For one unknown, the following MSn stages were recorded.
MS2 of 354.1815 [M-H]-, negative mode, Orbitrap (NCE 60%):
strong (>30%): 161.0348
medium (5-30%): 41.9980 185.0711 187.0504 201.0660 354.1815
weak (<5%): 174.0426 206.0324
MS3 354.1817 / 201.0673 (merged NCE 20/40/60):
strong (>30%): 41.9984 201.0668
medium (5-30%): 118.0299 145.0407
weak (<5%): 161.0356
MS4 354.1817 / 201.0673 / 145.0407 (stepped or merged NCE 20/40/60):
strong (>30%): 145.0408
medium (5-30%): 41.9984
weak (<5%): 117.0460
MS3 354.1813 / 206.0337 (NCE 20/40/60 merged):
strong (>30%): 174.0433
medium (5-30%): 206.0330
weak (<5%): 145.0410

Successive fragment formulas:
C20H24N3O3-, minus C9H15NO gives C11H9N2O2-, minus C3H4O gives C8H5N2O-
Q: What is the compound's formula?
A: C20H25N3O3
Q: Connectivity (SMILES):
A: O=C(CCCn1c(=O)[nH]c2ccccc2c1=O)NCCC1=CCCCC1
